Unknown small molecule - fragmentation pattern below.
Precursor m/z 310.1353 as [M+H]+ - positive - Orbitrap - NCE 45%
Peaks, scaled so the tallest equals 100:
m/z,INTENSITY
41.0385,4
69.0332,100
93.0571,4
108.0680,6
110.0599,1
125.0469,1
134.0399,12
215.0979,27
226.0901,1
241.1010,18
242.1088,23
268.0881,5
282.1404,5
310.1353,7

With [M+H]+ as the ion type, we get M = 310.1353 - 1.0073 = 309.1280.
Tolerance 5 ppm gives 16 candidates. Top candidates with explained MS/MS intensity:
C18H16FN3O +0.9 ppm, 99%
C11H24N3O3PS +1.4 ppm, 100%
C9H19N5O7 -1.4 ppm, 94%
C8H14F3N9O +2.2 ppm, 94%
C10H20FN5O3S +3.0 ppm, 94%
Coverage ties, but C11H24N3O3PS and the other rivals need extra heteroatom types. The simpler C18H16FN3O is right (+0.9 ppm; RDBE 12).
Reading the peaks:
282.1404 C17H17FN3+, loss of carbon monoxide (CO)
268.0881 C15H11FN3O+, loss of C3H6
242.1088 C14H13FN3+, loss of C4H4O
69.0332 C4H5O+, loss of C14H12FN3
41.0385 C3H5+, loss of C15H12FN3O
Can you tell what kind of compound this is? Imidazoles
Match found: C18H16FN3O / Cc1ccn2c(NC(=O)C3CC3)c(-c3ccc(F)cc3)nc2c1
